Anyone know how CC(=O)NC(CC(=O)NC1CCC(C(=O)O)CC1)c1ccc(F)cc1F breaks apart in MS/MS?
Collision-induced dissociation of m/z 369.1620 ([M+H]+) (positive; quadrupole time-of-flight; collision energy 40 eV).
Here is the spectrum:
tall:
81.071 [C6H9+] 142.047 [C7H6F2N+] 167.031 [C9H5F2O+]
medium:
109.065 127.076 [C7H11O2+] 139.036 [C8H5F2+] 184.057 [C9H8F2NO+]
short:
79.055 126.092 [C7H12NO+] 141.052 [C8H7F2+] 144.102 [C7H14NO2+] 152.071
